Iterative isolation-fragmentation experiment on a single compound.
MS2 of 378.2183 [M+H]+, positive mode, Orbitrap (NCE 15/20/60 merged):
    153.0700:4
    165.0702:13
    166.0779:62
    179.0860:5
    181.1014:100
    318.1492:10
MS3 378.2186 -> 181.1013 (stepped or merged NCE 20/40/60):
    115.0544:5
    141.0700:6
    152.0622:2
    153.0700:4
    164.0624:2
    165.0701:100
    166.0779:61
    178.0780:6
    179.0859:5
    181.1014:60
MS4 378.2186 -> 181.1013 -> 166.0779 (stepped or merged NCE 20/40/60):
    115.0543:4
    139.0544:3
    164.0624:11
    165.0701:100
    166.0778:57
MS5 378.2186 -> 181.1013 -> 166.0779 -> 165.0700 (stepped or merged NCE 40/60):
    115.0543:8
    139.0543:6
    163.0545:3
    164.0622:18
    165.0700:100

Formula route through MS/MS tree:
C23H28N3O2+ -(C9H15N3O2)-> C14H13+ -(CH3)-> C13H10+ -(H)-> C13H9+
{"formula": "C23H27N3O2", "smiles": "COc1nc(OCc2cccc(-c3ccccc3)c2C)ccc1CNCCN"}
